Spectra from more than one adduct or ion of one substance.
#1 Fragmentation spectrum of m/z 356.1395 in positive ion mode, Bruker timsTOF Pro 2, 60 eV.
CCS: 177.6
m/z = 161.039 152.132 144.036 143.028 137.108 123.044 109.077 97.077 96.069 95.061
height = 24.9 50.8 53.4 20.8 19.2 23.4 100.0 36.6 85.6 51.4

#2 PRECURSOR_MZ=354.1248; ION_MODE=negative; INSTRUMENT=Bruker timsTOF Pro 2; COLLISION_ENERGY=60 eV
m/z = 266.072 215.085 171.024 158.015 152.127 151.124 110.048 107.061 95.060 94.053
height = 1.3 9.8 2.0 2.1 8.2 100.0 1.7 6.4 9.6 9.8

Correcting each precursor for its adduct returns 355.1322 from 356.1395 as [M+H]+, 355.1321 from 354.1248 as [M-H]-.
Give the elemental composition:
C14H21N5O4S
For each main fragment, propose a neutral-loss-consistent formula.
from the [M+H]+ precursor, 152.132 C9H16N2+; 109.077 C6H9N2+; 97.077 C5H9N2+; 96.069 C5H8N2+; 95.061 C5H7N2+
Any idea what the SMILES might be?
Cc1nn(CC(C)C)c(C)c1S(=O)(=O)Nc1cnn(C)c1C(=O)O
